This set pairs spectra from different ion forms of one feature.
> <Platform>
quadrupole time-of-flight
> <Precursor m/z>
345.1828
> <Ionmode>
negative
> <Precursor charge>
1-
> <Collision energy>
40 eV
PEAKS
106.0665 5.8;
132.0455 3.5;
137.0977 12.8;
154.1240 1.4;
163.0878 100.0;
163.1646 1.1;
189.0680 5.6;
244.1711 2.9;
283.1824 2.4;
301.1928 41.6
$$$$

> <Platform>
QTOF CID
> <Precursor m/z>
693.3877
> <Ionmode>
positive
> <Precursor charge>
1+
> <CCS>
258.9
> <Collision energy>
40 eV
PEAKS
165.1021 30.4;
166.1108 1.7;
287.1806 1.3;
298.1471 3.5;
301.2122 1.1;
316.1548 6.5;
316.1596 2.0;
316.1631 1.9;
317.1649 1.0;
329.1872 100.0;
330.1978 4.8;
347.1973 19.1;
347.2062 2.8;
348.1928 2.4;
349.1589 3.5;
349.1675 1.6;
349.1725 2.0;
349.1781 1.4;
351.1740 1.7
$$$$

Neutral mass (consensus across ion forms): 346.1901 from 345.1828 as [M-H]-; 346.1902 from 693.3877 as [2M+H]+
1. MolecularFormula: C19H26N2O4
2. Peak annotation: from the [M-H]- precursor, 301.1928 C18H25N2O2-; 189.0680 C10H9N2O2-; 163.0878 C9H11N2O-; 137.0977 C9H13O-; 106.0665 C7H8N-
3. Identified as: 2-[1-({[2-methyl-5-(methylcarbamoyl)phenyl]carbamoyl}methyl)cyclohexyl]acetic acid
4. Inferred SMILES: CNC(=O)c1ccc(C)c(NC(=O)CC2(CC(=O)O)CCCCC2)c1
